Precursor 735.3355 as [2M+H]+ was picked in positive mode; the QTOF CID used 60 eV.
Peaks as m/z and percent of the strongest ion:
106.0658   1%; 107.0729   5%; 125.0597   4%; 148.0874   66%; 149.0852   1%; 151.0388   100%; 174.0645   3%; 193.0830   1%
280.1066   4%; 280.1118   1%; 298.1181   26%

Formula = C19H21N5O3
Smiles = COc1ccc(C(=O)Nc2cc(-n3cnnn3)ccc2C)c(OC(C)C)c1
Name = 4-methoxy-N-[2-methyl-5-(1H-1,2,3,4-tetrazol-1-yl)phenyl]-2-(propan-2-yloxy)benzamide
